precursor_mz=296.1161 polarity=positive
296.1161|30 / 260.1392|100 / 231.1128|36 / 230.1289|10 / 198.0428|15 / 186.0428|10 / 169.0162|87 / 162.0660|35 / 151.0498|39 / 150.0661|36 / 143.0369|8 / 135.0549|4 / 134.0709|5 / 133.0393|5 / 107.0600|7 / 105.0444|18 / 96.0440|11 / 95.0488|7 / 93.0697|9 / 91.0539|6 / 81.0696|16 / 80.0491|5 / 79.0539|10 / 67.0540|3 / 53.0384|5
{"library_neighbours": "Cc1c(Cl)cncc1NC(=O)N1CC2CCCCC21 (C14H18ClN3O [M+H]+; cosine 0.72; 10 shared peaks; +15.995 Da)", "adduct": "[M+H]+", "formula": "C14H18ClN3O2", "fragments": "260.1392 C14H18N3O2+, 231.1128 C13H15N2O2+, 198.0428 C8H9ClN3O+, 169.0162 C7H6ClN2O+, 162.0660 C8H8N3O+, 150.0661 C7H8N3O+, 105.0444 C6H5N2+, 81.0696 C6H9+", "smiles": "Cc1c(Cl)cncc1NC(=O)N1CCC12CCOCC2", "instrument": "Orbitrap ID-X", "collision_energy": "stepped or merged NCE 15/20/60"}
